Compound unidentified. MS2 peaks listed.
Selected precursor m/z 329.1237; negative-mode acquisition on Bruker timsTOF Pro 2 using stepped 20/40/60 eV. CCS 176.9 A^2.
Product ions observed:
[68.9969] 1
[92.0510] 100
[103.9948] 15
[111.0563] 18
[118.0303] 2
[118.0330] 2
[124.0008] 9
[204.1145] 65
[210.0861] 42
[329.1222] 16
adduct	[M-H]-
formula	C14H17F3N4O2
groups	amide; urea; pyridine; piperazine; trifluoromethyl
smiles	C1CN(C(=O)NCC(F)(F)F)CCN1C(=O)Cc1ccccn1
name	4-[2-(pyridin-2-yl)acetyl]-N-(2,2,2-trifluoroethyl)piperazine-1-carboxamide
